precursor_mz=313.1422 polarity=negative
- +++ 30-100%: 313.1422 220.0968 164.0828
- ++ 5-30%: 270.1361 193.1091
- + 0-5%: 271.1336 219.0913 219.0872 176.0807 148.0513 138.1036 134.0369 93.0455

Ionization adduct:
[M-H]-
Which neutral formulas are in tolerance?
C15H18N6O2 (+1.1 ppm), C14H22F4O3 (-3.3 ppm), C11H26N2O6S (-5.4 ppm); 38 CHNOPSFCl formulas within 10 ppm
Elemental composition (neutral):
C15H18N6O2
Deduce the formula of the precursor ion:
C15H17N6O2-
Structure, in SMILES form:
c1(CCCC)cc(NC(=O)Cn2nc3ccccn3c2=O)[nH]n1
Which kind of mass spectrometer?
Bruker timsTOF Pro 2
Collision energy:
20 eV
Collision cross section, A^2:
183.6
